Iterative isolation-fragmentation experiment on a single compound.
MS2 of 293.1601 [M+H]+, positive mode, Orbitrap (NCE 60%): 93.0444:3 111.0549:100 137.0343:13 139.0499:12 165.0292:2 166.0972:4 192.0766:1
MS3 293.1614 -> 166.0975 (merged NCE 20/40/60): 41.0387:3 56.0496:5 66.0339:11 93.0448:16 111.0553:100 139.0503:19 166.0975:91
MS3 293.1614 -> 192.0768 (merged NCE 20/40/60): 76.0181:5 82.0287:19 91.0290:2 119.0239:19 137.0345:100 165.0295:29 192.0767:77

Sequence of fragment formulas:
C14H21N4O3+ -(C6H9NO2)-> C8H12N3O+
C14H21N4O3+ -(C5H11NO)-> C9H10N3O2+
1. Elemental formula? C14H20N4O3
2. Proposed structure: CN(C)C(=O)c1cc(NC(=O)NC2(C)CCOC2)ccn1
